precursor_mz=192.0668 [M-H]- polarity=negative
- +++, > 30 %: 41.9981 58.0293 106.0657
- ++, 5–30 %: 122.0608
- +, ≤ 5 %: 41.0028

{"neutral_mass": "193.0739", "formula": "C10H11NO3", "smiles": "CC(=O)Nc1ccc(C)c(C(=O)O)c1", "name": "5-acetamido-2-methylbenzoic acid", "instrument": "Orbitrap ID-X", "collision_energy": "NCE 60%"}
